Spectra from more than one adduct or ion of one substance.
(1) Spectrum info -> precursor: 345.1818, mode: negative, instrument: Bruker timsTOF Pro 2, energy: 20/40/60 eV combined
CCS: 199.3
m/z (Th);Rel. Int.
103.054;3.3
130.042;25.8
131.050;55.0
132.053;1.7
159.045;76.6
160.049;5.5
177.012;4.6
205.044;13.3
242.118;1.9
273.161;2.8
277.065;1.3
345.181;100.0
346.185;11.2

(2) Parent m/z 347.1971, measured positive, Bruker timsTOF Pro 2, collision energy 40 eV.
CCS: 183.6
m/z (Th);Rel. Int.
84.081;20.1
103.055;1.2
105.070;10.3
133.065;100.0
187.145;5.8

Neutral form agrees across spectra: 346.1891 from 345.1818 as [M-H]-, 346.1898 from 347.1971 as [M+H]+.
FORMULA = C19H26N2O4
FRAGMENTS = from the [M+H]+ precursor, 187.145 C9H19N2O2+; 133.065 C9H9O+; 105.070 C8H9+; 84.081 C5H10N+
SMILES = CCOC(=O)N(C)C1CCN(C(=O)C2CCc3cccc(O)c32)CC1
